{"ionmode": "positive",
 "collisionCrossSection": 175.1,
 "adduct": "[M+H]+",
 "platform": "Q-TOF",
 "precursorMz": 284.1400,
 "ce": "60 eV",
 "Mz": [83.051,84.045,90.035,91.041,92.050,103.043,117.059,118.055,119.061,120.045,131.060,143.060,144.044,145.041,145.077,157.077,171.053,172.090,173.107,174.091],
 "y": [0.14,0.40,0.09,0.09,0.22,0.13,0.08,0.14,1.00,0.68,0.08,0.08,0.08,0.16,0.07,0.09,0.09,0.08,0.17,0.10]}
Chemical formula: C16H17N3O2. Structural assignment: Cc1cc(=O)[nH]c(-c2ccc(NC(=O)C3(C)CC3)cc2)n1.
